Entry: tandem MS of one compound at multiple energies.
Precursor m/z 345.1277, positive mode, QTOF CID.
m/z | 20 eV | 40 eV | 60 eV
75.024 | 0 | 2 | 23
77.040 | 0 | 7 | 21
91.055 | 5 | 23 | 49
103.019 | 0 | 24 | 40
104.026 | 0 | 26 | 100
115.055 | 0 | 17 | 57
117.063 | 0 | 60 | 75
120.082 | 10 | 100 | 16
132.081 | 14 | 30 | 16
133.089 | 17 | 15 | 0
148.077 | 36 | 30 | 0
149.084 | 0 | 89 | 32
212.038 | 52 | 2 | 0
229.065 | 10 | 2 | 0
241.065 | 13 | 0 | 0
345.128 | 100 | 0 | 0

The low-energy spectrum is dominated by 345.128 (C18H21N2O3S+), the high-energy spectrum by 104.026 (C7H4O+).
{"adduct": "[M+H]+", "fragments": "212.038 C9H10NO3S+; 149.084 C9H11NO+; 148.077 C9H10NO+; 133.089 C9H11N+; 132.081 C9H10N+; 120.082 C8H10N+; 115.055 C9H7+; 104.026 C7H4O+", "formula": "C18H20N2O3S", "smiles": "c1cc(C(=O)N(C)C)ccc1S(=O)(=O)NCC1Cc2ccccc21"}
